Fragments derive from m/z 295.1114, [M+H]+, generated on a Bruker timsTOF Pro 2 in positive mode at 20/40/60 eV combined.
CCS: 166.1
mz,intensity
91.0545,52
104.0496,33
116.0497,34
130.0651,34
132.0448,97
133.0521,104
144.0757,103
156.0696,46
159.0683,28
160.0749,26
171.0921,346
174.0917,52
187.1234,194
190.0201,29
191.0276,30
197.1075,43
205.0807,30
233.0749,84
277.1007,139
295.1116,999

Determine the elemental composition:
C14H18N2O3S
MS2 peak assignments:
277.1007 C14H17N2O2S+, 233.0749 C12H13N2OS+, 187.1234 C12H15N2+, 171.0921 C11H11N2+, 91.0545 C7H7+
Neutral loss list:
H2O (water) to 277.1007
Can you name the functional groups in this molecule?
sulfone; alcohol; benzene ring; imidazole
Predicted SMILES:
S(=O)(=O)(CCO)c1nccn1-c1ccc(C(C)C)cc1
